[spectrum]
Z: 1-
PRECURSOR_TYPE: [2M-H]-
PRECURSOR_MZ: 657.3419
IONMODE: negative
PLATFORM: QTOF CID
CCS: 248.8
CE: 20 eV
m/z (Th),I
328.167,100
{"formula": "C18H23N3O3", "fragments": "328.167 C18H22N3O3-", "rdbe": "9"}
